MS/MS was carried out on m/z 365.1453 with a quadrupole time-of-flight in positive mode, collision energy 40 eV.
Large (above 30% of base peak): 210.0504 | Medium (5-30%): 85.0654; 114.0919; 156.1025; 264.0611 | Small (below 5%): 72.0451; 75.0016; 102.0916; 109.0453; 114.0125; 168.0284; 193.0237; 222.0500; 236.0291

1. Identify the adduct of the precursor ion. [M+H]+
2. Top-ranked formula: C17H21FN4O2S
3. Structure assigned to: N-[2-({5-[(3-fluorophenyl)methyl]-1,3,4-thiadiazol-2-yl}carbamoyl)ethyl]-2,2-dimethylpropanamide
4. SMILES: CC(C)(C)C(=O)NCCC(=O)Nc1nnc(Cc2cccc(F)c2)s1
